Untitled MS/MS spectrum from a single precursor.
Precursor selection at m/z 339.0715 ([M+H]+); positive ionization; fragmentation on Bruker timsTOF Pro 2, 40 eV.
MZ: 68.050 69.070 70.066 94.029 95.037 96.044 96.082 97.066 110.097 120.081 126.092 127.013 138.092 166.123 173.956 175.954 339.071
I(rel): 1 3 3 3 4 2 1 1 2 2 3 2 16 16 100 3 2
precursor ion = C15H20BrN2O2+
diagnostic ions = 70.066 = pyrrolinium (proline/pyrrolidine immonium)
formula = C15H19BrN2O2
rdbe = 7
groups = amide, pyridine, pyrrolidine, aryl bromide
smiles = CC1(C(=O)N2CCC(Oc3cncc(Br)c3)C2)CCC1
